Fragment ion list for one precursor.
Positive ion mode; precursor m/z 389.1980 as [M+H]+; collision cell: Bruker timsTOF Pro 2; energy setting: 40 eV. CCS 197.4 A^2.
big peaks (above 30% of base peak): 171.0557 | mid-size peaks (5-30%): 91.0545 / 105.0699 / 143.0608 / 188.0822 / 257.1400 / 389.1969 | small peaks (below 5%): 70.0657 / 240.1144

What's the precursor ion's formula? C23H25N4O2+
Annotate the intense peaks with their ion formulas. 257.1400 C14H17N4O+, 188.0822 C10H10N3O+, 171.0557 C10H7N2O+, 143.0608 C9H7N2+, 105.0699 C8H9+, 91.0545 C7H7+, 70.0657 C4H8N+
Loss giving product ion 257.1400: C9H8O
Fingerprint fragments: 91.0545 = benzyl/tropylium, 70.0657 = pyrrolinium (proline/pyrrolidine immonium)
Formula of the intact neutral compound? C23H24N4O2
Write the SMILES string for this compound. O=C(NC1CCN(C(=O)CCc2ccccc2)C1)c1ccc(-n2ccnc2)cc1
